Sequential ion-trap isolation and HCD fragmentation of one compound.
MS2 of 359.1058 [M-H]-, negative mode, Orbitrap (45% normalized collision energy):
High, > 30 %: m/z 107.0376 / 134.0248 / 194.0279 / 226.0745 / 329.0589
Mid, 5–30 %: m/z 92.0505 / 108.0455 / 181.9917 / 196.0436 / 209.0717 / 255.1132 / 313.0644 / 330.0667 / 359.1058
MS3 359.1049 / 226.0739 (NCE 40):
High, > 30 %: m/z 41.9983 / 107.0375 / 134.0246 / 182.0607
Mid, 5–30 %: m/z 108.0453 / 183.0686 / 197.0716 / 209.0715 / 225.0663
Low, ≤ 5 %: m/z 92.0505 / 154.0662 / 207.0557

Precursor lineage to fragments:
C18H19N2O4S-, minus C5H9O2S gives C13H10N2O2-
1. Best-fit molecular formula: C18H20N2O4S
2. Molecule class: Benzene and substituted derivatives / Anilides
3. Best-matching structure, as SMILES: O=C(Nc1ccccc1OCC)c1ccccc1NS(=O)(=O)C1CC1
